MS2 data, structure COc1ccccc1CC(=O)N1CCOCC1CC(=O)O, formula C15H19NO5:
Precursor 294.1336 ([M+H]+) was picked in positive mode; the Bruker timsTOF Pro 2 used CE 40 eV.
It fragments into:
large, above 30% of base peak: [86.0605	91.0543	121.0651]
medium, 5-30%: [93.0700	146.0815]
small, below 5%: [77.0393]
CCS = 163.3
